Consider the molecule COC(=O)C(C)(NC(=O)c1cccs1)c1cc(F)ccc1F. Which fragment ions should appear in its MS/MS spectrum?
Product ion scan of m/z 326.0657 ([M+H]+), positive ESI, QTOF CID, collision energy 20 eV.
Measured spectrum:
# ABUNDANT (above 30% of base peak)
110.991 / 128.017
# LESS ABUNDANT (5-30%)
139.036 [C8H5F2+] / 167.031 [C9H5F2O+] / 171.062 [C9H9F2O+] / 199.057 [C10H9F2O2+] / 266.045 [C13H10F2NOS+]
# LOW ABUNDANCE (below 5%)
294.040 [C14H10F2NO2S+] / 326.066 [C15H14F2NO3S+]
CCS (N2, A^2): 165.5
